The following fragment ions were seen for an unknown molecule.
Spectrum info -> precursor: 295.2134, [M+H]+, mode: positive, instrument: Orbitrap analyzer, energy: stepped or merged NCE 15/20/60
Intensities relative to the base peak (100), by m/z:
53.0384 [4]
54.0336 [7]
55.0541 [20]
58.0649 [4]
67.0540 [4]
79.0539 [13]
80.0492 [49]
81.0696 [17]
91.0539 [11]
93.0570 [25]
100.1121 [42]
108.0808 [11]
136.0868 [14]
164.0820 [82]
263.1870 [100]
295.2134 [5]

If [M+H]+ is correct, the neutral compound is 295.2134 - 1.0073 = 294.2061 Da.
Of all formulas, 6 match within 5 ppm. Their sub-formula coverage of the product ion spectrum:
C8H26N10S -0.5 ppm, 20%
C15H26N4O2 +1.9 ppm, 72%
C12H27FN4O3 -2.0 ppm, 40%
C10H27ClN8 +4.8 ppm, 16%
Result: C15H26N4O2 explains the most MS/MS signal at +1.9 ppm, RDBE 5.
With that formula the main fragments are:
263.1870 C14H23N4O+, loss of methanol (CH4O)
164.0820 C8H10N3O+, loss of C7H17NO
136.0868 C7H10N3+, loss of C8H17NO2
100.1121 C6H14N+, loss of C9H13N3O2
93.0570 C6H7N+, loss of C9H20N3O2
81.0696 C6H9+, loss of C9H18N4O2
80.0492 C5H6N+, loss of C10H21N3O2
79.0539 C6H7+, loss of C9H20N4O2
55.0541 C4H7+, loss of C11H20N4O2
These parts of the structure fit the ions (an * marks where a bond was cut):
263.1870 *C(CC)(CC)CNC(=O)C1(Cc2cn[nH]n2)CCC1
164.0820 *C(=O)C1(Cc2cn[nH]n2)CCC1
136.0868 *C1(Cc2cn[nH]n2)CCC1
100.1121 *NCC(*)(CC)CC
The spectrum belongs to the C15H26N4O2 compound CCC(CC)(CNC(=O)C1(Cc2cn[nH]n2)CCC1)OC.
